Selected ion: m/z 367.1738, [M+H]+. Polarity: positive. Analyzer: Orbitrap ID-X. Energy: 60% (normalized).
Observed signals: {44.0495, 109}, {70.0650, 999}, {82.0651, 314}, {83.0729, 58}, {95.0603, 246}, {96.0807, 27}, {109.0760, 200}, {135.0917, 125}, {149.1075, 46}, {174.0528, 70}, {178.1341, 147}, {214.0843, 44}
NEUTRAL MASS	366.1667
FORMULA	C18H21F3N4O
GROUPS	amide, tertiary amine, benzene ring, piperidine, pyrazole, trifluoromethyl
SMILES	Cn1nccc1C1CCCN(CC(=O)Nc2cccc(C(F)(F)F)c2)C1
